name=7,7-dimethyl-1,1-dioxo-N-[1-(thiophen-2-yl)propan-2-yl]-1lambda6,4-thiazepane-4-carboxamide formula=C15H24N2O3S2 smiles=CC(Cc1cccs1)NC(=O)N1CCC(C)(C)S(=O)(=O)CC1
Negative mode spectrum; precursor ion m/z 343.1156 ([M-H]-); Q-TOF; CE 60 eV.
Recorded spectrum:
63.963/1.00 64.971/0.16 90.985/0.03
CCS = 178.3
